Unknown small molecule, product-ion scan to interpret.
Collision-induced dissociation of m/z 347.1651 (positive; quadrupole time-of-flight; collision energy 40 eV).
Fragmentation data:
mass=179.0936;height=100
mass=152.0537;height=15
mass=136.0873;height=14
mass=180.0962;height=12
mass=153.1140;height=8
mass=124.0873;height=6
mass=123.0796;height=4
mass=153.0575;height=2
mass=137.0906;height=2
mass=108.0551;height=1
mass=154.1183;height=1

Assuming [M+H]+, what neutral mass results? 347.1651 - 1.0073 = 346.1578 Da.
Mass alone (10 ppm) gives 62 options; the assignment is C16H22N6OS, error +0.7 ppm, RDBE 9.
Diagnostic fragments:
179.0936 C8H11N4O+, loss of C8H12N2S
153.1140 C7H13N4+, loss of C9H10N2OS
152.0537 C8H10NS+, loss of C8H13N5O
136.0873 C7H10N3+, loss of C9H13N3OS
124.0873 C6H10N3+, loss of C10H13N3OS
Fragment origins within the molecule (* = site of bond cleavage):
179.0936 *C(=O)NCCc1nnc2n1CCC2
153.1140 *NCCc1nnc2n1CCC2
152.0537 *C(C)c1csc(C2CC2)n1
136.0873 *CCc1nnc2n1CCC2
Hence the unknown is CC(NC(=O)NCCc1nnc2n1CCC2)c1csc(C2CC2)n1, corresponding to C16H22N6OS.
